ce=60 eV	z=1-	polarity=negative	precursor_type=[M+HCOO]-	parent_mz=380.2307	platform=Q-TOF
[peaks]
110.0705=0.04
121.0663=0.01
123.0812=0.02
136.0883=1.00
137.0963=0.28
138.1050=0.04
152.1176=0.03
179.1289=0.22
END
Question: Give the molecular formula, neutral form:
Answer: C17H29N5O2
Question: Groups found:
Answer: urea
Question: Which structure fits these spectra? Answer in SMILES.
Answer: CC1CC(CNC(=O)N2CCn3c(C(C)C)nnc3C2C)CCO1
